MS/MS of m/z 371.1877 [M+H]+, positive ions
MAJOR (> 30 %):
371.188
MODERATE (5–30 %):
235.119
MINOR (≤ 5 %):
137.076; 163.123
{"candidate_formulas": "C12H24F6N4O2 (+0.2 ppm), C20H23FN4O2 (-0.2 ppm), C14H31ClN4O3S (-0.3 ppm), C13H23FN10S (-2.1 ppm); 32 CHNOPSFCl formulas within 5 ppm", "formula": "C20H23FN4O2", "fragments": "235.119 C11H15N4O2+", "smiles": "Cc1nc2c(c(C)c1CC(=O)NC(C)(C)c1ccc(F)cc1)c(=O)[nH]n2C", "instrument": "Orbitrap ID-X", "collision_energy": "NCE 20"}
